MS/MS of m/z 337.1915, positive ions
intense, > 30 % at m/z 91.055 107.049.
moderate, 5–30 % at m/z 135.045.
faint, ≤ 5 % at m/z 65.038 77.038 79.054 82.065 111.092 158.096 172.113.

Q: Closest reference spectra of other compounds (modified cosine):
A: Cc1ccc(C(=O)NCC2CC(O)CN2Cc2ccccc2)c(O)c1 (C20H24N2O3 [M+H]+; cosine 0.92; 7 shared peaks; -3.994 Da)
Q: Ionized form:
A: [M+H]+
Q: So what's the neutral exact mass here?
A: 336.1838
Q: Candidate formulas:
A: C21H24N2O2 (+1.3 ppm), C16H25ClN6 (+3.9 ppm), C19H23F3N2 (+8.6 ppm), C17H20N8 (+9.3 ppm), C9H21F5N8 (+9.8 ppm); 32 CHNOPSFCl formulas within 10 ppm
Q: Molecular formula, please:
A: C21H24N2O2
Q: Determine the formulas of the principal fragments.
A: 135.045 C8H7O2+, 107.049 C7H7O+, 91.055 C7H7+, 82.065 C5H8N+, 77.038 C6H5+, 65.038 C5H5+
Q: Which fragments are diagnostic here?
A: 91.055 = benzyl/tropylium, 77.038 = phenyl
Q: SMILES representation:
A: O=C(O)c1ccc(CN2CC3CCN(Cc4ccccc4)C3C2)cc1
Q: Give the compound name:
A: rac-4-{[(3aR,6aR)-1-benzyl-octahydropyrrolo[3,4-b]pyrrol-5-yl]methyl}benzoic acid
Q: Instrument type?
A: Bruker timsTOF Pro 2
Q: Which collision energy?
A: 60 eV
Q: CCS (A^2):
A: 178.1
